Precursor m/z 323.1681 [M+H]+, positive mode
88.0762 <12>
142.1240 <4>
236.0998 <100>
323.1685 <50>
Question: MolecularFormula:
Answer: C16H20F2N4O
Question: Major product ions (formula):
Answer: 236.0998 C12H12F2N3+, 142.1240 C8H16NO+, 88.0762 C4H10NO+
Question: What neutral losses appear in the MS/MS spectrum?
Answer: C4H9NO (morpholine) to 236.0998
Question: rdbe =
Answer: 8
Question: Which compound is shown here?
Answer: 6,7-difluoro-N-[2-methyl-2-(morpholin-4-yl)propyl]quinoxalin-2-amine
Question: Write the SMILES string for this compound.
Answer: CC(C)(CNc1cnc2cc(F)c(F)cc2n1)N1CCOCC1
Question: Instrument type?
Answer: Bruker timsTOF Pro 2
Question: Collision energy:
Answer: 20 eV
Question: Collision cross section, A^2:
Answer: 170.2
